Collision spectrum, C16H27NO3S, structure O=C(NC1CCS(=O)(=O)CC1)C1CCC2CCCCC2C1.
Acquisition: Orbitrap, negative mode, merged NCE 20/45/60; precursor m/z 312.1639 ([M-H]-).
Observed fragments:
(312.1640, 100)|(63.9619, 44)|(248.2013, 9)|(64.9697, 9)|(180.1386, 3)|(193.1590, 2)
